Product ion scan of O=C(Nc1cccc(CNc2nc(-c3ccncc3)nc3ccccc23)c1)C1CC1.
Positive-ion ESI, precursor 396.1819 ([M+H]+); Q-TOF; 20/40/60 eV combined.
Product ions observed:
mass	Rel. Int.	Annotation
106.066	9.8	C7H8N+
131.075	13.2	C9H9N+
132.045	15.7	C8H6NO+
146.061	19.9	C9H8NO+
146.097	10.2	C10H12N+
174.092	22.5	C11H12NO+
328.156	9.7	C20H18N5+
396.183	100.0	C24H22N5O+
CCS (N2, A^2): 198.5
